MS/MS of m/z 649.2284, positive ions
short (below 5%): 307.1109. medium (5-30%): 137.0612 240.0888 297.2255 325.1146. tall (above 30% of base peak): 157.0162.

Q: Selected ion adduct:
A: [2M+H]+
Q: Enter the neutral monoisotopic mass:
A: 324.1102
Q: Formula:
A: C13H17ClN6O2
Q: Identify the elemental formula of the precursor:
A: C26H35Cl2N12O4+
Q: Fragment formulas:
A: 157.0162 C6H6ClN2O+
Q: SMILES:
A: Cc1c(Cl)c(C(=O)N2CCCCC2c2nc(=O)[nH][nH]2)nn1C
Q: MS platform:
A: Bruker timsTOF Pro 2
Q: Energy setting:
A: 60 eV
Q: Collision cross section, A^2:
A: 245.1
